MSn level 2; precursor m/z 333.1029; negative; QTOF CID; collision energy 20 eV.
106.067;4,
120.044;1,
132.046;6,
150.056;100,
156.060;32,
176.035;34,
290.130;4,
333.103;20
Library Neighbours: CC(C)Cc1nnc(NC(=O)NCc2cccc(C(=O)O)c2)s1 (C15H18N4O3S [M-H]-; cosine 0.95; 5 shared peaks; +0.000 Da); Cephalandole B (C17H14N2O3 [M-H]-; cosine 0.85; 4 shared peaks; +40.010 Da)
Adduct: [M-H]-
Formula: C15H18N4O3S
Fragments: 176.035 C9H6NO3-, 156.060 C6H10N3S-, 150.056 C8H8NO2-, 132.046 C8H6NO-, 106.067 C7H8N-
Smiles: CC(C)(C)c1nnc(NC(=O)NCc2cccc(C(=O)O)c2)s1
